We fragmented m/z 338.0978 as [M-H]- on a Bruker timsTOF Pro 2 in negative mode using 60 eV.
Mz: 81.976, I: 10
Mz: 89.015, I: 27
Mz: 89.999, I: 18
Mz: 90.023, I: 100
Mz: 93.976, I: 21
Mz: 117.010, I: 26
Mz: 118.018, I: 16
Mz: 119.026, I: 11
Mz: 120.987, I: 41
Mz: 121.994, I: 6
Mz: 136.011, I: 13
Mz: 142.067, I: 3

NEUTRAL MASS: 339.1041
CANDIDATE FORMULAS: C18H17N3O2S (+2.7 ppm), C12H19F2N3O4S (-4.0 ppm), C7H17ClF3N7O3 (+5.1 ppm), C13H17F4N3OS (+6.6 ppm), C11H18FN3O8 (-8.0 ppm); 75 CHNOPSFCl formulas within 10 ppm
FORMULA: C18H17N3O2S
FRAGMENTS: 120.987 C5HN2S-, 90.023 C5H2N2-, 89.015 C5HN2-
SMILES: CSc1[nH]c(=O)c(C(=O)N2CCCc3cc(C)ccc32)cc1C#N
